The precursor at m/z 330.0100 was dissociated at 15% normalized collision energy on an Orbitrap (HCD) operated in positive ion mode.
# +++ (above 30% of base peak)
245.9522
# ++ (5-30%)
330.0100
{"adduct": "[M+H]+", "formula": "C11H12IN3O", "groups": "pyridine; pyrazole", "smiles": "Ic1nn(C2CCCCO2)c2cccnc12"}
